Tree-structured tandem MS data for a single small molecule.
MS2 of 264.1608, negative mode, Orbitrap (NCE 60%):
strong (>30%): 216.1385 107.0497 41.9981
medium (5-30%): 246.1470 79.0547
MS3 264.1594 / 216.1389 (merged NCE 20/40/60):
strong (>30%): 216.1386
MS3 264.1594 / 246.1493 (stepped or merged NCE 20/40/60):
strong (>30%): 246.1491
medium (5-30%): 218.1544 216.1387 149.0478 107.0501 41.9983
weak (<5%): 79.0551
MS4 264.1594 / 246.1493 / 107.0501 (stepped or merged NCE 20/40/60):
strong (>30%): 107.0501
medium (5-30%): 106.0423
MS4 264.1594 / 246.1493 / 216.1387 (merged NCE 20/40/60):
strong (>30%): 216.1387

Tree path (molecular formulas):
C15H22NO3-, minus CH4O2 gives C14H18NO-
C15H22NO3-, minus H2O gives C15H20NO2-, minus C8H13NO gives C7H7O-
C15H22NO3-, minus H2O gives C15H20NO2-, minus CH2O gives C14H18NO-
{"adduct": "[M-H]-", "formula": "C15H23NO3", "smiles": "CC1CCC(NC(=O)C2CC=CCC2C(=O)O)CC1"}
